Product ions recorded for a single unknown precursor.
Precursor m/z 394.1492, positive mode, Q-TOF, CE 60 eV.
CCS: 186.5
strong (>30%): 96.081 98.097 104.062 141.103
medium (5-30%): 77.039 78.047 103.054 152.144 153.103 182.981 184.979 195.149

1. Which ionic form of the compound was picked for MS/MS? [M+H]+
2. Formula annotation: C19H28BrN3O
3. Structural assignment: c1cccc(Br)c1C(C)NC(=O)NCC1CCCN(CC2CC2)C1
